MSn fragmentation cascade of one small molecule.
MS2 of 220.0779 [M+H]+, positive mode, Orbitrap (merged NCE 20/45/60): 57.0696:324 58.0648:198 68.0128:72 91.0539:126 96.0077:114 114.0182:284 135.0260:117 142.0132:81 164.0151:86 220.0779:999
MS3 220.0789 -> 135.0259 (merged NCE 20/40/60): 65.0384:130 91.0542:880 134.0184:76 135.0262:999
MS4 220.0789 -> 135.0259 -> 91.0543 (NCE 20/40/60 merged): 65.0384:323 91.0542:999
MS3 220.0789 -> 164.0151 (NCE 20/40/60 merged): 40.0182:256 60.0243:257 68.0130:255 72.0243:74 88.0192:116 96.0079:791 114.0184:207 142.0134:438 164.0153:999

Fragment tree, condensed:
C9H12F2NO3+ -(C4H8)-> C5H4F2NO3+
Formula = C9H11F2NO3
Smiles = CC(C)(C)c1nc(C(F)F)c(C(=O)O)o1
